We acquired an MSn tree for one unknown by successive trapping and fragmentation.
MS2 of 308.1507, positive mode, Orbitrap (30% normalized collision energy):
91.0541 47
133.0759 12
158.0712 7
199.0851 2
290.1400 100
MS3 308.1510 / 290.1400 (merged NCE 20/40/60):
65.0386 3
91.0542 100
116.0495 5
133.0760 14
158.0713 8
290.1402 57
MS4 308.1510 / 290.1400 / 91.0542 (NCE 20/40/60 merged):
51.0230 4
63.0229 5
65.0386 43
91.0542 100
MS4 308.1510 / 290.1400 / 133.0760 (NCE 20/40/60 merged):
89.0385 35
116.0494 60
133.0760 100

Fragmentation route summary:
C17H18N5O+, minus H2O gives C17H16N5+, minus C10H9N5 gives C7H7+
ADDUCT: [M+H]+
FORMULA: C17H17N5O
NAME: Ogerin
SMILES: Nc1nc(NCc2ccccc2)nc(-c2ccccc2CO)n1
